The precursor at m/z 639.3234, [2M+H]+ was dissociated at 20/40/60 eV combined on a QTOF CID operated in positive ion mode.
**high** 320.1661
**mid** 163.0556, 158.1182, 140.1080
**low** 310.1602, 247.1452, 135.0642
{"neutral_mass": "319.1584", "formula": "C18H22FNO3", "fragments": "320.1661 C18H23FNO3+; 163.0556 C10H8FO+; 158.1182 C8H16NO2+; 140.1080 C8H14NO+", "groups": "carboxylic acid, amide, benzene ring, piperidine, aryl fluoride", "smiles": "O=C(O)CCC1CCCCN1C(=O)CC=Cc1ccc(F)cc1"}
